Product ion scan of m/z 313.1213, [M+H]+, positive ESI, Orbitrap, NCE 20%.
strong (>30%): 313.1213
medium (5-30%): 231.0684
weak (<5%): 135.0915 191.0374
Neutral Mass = 312.1142
Candidate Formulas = C17H17ClN4 (-0.5 ppm), C17H16F4O (+0.9 ppm), C14H17F5O2 (-2.7 ppm), C22H16O2 (-3.2 ppm), C13H18FN4O2P (-3.6 ppm); 25 CHNOPSFCl formulas within 5 ppm
Formula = C17H17ClN4
Fragments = 231.0684 C13H12ClN2+; 135.0915 C8H11N2+
Name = 6-chloro-2-{3-[(4-methyl-1H-pyrazol-1-yl)methyl]azetidin-1-yl}quinoline
Smiles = C1C(Cn2cc(C)cn2)CN1c1ccc2cc(Cl)ccc2n1
